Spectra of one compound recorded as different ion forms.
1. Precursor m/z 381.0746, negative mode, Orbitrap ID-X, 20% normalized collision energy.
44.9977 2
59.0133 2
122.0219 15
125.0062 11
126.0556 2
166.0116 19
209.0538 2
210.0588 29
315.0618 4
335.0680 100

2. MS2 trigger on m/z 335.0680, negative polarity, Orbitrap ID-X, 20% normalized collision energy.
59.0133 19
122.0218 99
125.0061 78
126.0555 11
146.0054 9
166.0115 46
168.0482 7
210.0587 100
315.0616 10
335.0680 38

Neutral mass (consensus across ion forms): 336.0764 from 381.0746 as [M+HCOO]-, 336.0753 from 335.0680 as [M-H]-
Formula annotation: C13H15F3N2O3S. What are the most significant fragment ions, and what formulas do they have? from the [M-H]- precursor, 315.0616 C13H13F2N2O3S-; 210.0587 C10H12NO2S-; 146.0054 C5H2F2NO2-; 126.0555 C6H8NO2-; 122.0218 C4H3F3N-. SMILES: O=C(CC(=O)N1CCOC(c2cccs2)C1)NCC(F)(F)F.
